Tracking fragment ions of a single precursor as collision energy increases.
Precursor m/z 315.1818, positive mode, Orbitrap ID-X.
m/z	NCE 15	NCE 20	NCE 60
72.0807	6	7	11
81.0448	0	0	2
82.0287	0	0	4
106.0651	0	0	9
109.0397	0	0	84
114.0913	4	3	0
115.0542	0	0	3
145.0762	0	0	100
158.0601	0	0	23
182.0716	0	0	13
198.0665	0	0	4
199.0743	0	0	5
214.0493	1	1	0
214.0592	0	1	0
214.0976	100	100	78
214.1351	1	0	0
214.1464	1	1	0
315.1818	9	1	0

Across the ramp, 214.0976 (C12H12N3O+) is the base peak at the low end and 145.0762 (C9H9N2+) at the high end.
- How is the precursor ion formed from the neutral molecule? [M+H]+
- For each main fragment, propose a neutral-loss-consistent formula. 214.0976 C12H12N3O+; 182.0716 C11H8N3+; 145.0762 C9H9N2+; 109.0397 C5H5N2O+; 72.0807 C4H10N+
- Elemental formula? C17H22N4O2
- Deduced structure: COc1ccnc(Nc2ccc(CN(C(C)=O)C(C)C)cc2)n1
